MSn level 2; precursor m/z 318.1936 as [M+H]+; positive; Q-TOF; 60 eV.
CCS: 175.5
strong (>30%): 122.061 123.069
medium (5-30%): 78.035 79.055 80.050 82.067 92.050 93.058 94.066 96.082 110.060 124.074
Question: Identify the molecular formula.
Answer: C16H23N5O2
Question: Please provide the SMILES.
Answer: COc1ccnc(CNC2CCCCC2n2cc(CO)nn2)c1
